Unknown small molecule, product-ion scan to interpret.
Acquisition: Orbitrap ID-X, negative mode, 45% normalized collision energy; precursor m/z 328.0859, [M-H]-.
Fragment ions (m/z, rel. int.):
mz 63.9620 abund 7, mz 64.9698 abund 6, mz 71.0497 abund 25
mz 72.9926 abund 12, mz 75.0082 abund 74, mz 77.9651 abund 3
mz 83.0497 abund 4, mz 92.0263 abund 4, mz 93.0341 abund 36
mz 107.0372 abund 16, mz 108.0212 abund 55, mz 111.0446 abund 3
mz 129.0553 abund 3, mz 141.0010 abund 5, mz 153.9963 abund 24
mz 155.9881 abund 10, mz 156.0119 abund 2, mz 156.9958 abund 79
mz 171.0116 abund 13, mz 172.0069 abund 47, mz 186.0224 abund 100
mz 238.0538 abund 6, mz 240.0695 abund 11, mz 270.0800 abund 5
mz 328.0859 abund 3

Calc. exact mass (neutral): 329.0933. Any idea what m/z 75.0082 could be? C2H3O3-. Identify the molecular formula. C14H19NO6S. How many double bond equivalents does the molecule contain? 6. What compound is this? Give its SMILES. COc1ccccc1S(=O)(=O)N1CCC(OCC(=O)O)CC1.
